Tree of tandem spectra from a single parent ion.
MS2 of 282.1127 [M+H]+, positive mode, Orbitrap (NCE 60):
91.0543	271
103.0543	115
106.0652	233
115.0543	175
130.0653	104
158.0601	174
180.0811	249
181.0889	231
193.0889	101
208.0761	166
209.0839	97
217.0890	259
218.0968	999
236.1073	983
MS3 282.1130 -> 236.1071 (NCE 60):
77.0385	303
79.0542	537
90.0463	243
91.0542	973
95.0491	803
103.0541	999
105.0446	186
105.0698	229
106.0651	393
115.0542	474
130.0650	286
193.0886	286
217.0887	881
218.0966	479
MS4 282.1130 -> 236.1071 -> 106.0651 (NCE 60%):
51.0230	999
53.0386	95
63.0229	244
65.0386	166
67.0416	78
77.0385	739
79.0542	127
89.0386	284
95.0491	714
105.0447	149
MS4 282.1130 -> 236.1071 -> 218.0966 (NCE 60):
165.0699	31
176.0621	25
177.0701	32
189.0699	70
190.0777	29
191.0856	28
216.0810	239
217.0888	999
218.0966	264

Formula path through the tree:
C17H16NO3+ -(CH2O2)-> C16H14NO+ -(C9H6O)-> C7H8N+
C17H16NO3+ -(CH2O2)-> C16H14NO+ -(H2O)-> C16H12N+
- Which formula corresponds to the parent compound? C17H15NO3
- Which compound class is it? Phenylpropanoic acids
- In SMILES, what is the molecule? CC(C(=O)O)c1ccc(N2Cc3ccccc3C2=O)cc1
- Proposed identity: indoprofen
